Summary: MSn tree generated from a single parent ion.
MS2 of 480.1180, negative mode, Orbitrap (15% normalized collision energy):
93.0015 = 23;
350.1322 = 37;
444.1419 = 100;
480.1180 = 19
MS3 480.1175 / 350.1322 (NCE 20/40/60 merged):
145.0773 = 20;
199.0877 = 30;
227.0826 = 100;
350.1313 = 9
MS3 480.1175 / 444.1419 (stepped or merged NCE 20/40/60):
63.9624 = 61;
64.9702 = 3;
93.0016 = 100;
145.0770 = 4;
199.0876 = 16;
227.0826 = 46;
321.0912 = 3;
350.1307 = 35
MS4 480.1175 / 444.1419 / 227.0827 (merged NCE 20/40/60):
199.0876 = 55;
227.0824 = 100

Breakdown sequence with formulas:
C22H24ClFN3O4S-, minus ClH gives C22H23FN3O4S-, minus C9H12FNO2S gives C13H11N2O2-
ADDUCT: [M+Cl]-
FORMULA: C22H24FN3O4S
SMILES: CCS(=O)(=O)N1CCCc2cc(NC(=O)C3CC(=O)N(c4ccc(F)cc4)C3)ccc21
